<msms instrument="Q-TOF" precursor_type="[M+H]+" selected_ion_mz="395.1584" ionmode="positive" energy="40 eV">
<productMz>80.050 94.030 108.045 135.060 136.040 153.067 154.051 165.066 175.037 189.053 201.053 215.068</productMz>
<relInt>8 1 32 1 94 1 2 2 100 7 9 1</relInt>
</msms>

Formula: C20H21F3N2O3
Smiles: CC1(Cc2ccc(OC(F)(F)F)cc2)CCCN1C(=O)c1ncoc1C1CC1
